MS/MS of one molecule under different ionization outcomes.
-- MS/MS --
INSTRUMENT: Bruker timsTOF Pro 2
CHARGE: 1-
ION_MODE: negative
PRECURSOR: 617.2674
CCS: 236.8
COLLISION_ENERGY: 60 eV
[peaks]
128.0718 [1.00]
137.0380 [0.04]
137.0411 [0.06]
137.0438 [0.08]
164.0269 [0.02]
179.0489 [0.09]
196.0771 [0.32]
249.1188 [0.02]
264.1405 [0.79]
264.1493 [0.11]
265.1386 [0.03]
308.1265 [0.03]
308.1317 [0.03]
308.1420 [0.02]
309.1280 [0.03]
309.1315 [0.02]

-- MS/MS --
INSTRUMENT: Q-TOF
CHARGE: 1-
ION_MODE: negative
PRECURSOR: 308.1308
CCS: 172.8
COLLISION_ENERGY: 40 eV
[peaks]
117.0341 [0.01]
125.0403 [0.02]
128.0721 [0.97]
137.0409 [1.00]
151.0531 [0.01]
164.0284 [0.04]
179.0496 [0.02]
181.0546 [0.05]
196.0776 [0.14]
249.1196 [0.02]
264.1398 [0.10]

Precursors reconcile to 309.1373 from 617.2674 as [2M-H]-; 309.1381 from 308.1308 as [M-H]-.
Neutral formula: C16H20FNO4. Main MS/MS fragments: from the [M-H]- precursor, 264.1398 C15H19FNO2-, 196.0776 C10H11FNO2-, 181.0546 C9H8FNO2-, 137.0409 C8H6FO-, 128.0721 C6H10NO2-. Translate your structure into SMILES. C1(C(=O)O)CCCN(C(=O)CCc2ccc(OC)c(F)c2)C1.
